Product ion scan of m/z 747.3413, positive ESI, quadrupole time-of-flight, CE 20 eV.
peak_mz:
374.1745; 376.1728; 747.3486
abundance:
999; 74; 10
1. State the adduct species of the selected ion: [2M+H]+
2. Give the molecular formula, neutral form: C19H24ClN5O
3. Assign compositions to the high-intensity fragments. 374.1745 C19H25ClN5O+
